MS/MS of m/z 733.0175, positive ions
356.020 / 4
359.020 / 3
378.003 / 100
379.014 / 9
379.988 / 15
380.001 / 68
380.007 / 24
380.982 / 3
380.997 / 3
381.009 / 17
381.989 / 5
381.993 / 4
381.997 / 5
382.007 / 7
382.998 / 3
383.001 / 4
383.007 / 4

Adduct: [2M+Na]+
Formula: C14H11Cl2N3O4
Instrument: Bruker timsTOF Pro 2
Collision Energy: 20 eV
Ccs: 243.8
